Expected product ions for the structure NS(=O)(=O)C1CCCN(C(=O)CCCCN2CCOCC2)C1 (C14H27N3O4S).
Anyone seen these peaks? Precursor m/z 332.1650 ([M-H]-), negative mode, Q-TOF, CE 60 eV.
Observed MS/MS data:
61.9712 (31, NOS-), 63.9631 (10, O2S-), 78.9752 (25, HNO2S-), 79.9814 (100, H2NO2S-), 163.0562 (42), 163.0606 (6)
